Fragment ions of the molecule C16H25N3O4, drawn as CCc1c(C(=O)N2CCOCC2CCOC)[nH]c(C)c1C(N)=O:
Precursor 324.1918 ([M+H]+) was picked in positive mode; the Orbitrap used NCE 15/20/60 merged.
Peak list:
44.049(3) = C2H6N+
58.065(8) = C3H8N+
70.065(3) = C4H8N+
86.060(23) = C4H8NO+
108.081(2) = C7H10N+
114.055(8) = C5H8NO2+
114.091(13) = C6H12NO+
118.086(4) = C5H12NO2+
134.060(7) = C8H8NO+
146.118(100) = C7H16NO2+
162.055(15) = C9H8NO2+
172.098(4) = C8H14NO3+
179.082(7) = C9H11N2O2+
